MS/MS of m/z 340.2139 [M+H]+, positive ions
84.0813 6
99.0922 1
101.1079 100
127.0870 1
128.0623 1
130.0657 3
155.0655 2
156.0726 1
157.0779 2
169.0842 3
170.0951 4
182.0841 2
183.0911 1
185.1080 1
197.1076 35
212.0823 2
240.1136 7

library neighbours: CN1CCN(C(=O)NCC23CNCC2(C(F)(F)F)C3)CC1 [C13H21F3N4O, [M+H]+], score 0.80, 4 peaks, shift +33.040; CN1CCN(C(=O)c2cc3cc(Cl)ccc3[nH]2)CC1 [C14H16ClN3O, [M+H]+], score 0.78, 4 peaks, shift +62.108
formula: C19H25N5O
groups: secondary amine; urea; benzene ring; piperazine; pyrazole
smiles: c1cc(CNC(=O)N2CCNC(C)C2)ccc1-n1ccc(C2CC2)n1
name: (3R)-N-{[4-(3-cyclopropyl-1H-pyrazol-1-yl)phenyl]methyl}-3-methylpiperazine-1-carboxamide
instrument: Bruker timsTOF Pro 2
collision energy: stepped 20/40/60 eV
ccs: 176.6
